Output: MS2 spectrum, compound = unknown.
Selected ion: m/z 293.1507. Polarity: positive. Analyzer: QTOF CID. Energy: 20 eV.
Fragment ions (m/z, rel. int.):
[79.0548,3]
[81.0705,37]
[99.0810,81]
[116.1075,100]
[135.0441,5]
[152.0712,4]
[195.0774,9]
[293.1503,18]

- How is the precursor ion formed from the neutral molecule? [M+H]+
- Neutral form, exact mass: 292.1423
- Identify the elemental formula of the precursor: C15H21N2O4+
- Assigned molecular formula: C15H20N2O4
- functional_groups: carboxylic acid, urea, benzene ring
- Proposed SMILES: O=C(NCc1ccc(C(=O)O)cc1)NC1CCCOCC1
